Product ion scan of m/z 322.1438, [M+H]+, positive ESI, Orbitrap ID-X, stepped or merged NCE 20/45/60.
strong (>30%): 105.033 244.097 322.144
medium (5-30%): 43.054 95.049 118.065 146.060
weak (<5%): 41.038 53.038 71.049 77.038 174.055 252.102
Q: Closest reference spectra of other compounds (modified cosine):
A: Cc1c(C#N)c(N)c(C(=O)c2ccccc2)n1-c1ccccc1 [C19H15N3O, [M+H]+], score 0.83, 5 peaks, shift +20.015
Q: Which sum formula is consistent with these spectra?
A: C20H19NO3
Q: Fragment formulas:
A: 252.102 C16H14NO2+, 244.097 C14H14NO3+, 146.060 C9H8NO+, 118.065 C8H8N+, 105.033 C7H5O+, 77.038 C6H5+, 43.054 C3H7+
Q: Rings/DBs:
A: 12
Q: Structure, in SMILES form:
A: Cc1c(C(=O)c2ccccc2)oc2cc(NC(=O)C(C)C)ccc12
